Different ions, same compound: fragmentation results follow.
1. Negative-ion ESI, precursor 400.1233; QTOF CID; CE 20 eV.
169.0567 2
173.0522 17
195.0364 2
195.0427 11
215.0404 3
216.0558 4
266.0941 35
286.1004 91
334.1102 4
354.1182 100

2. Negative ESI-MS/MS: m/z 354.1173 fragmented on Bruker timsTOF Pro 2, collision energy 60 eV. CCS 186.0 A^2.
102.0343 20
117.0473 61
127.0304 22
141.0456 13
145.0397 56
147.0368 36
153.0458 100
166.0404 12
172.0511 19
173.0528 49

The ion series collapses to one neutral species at 355.1251 from 400.1233 as [M+HCOO]-, 355.1246 from 354.1173 as [M-H]-.
1. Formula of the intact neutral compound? C15H16F3N5O2
2. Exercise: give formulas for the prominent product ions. from the [M-H]- precursor, 172.0511 C9H6N3O-, 147.0368 C8H4FN2-, 145.0397 C8H5N2O-, 127.0304 C8H3N2-, 102.0343 C7H4N-
3. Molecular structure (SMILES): O=C(Nc1ccccc1NCC(F)(F)F)c1cn(C2CCOC2)nn1
